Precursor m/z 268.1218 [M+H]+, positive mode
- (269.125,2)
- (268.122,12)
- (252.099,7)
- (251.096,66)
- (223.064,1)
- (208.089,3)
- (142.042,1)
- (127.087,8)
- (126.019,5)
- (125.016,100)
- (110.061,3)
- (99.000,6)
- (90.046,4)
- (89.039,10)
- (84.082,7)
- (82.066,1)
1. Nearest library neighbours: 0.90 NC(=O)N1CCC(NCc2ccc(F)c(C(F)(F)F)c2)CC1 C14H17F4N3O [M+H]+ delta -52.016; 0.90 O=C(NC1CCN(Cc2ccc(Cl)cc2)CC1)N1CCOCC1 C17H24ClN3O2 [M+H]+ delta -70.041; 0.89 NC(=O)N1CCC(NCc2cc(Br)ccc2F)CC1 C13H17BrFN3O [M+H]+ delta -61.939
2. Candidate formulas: C9H19FN3O3P (-1.1 ppm), C13H18ClN3O (+2.6 ppm), C11H17N5OS (-3.2 ppm), C6H15ClFN9 (+8.3 ppm); 17 CHNOPSFCl formulas within 10 ppm
3. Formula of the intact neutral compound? C13H18ClN3O
4. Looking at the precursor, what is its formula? C13H19ClN3O+
5. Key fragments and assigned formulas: 251.096 C13H16ClN2O+; 125.016 C7H6Cl+; 89.039 C7H5+
6. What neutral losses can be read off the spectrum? H3N (ammonia) to 251.096
7. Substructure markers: 125.016 = chlorobenzyl, 84.082 = tetrahydropyridinium (piperidine type)
8. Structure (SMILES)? c1cccc(Cl)c1CNC1CCN(C(N)=O)CC1
9. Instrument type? Bruker timsTOF Pro 2
10. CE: 20/40/60 eV combined
11. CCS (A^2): 157.3
